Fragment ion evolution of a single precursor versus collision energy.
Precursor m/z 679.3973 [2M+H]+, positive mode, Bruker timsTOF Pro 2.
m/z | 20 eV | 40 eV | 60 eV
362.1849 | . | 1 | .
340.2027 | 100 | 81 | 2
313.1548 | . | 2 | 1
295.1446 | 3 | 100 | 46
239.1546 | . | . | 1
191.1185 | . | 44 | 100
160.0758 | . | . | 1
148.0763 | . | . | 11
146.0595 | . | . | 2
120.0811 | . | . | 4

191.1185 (C11H15N2O+) becomes the base peak at high energy, while 340.2027 (C20H26N3O2+) holds that role at low energy.
Q: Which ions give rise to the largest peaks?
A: 340.2027 C20H26N3O2+; 295.1446 C18H19N2O2+; 191.1185 C11H15N2O+; 148.0763 C9H10NO+
Q: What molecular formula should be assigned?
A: C20H25N3O2
Q: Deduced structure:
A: CCc1ccccc1NC(=O)CNc1cc(C(=O)N(C)C)ccc1C
